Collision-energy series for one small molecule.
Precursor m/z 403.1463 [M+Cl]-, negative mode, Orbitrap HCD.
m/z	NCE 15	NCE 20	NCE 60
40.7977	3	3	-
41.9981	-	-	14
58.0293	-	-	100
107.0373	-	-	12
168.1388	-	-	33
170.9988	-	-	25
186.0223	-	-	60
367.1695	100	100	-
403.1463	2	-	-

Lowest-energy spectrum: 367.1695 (C18H27N2O4S-) on top. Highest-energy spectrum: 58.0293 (C2H4NO-) on top.
- Fragment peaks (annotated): 367.1695 C18H27N2O4S-, 186.0223 C7H8NO3S-, 168.1388 C10H18NO-, 58.0293 C2H4NO-, 41.9981 CNO-
- Predicted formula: C18H28N2O4S
- Which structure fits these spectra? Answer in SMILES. COc1ccc(S(=O)(=O)NCCC(=O)NC2CCCCCCC2)cc1
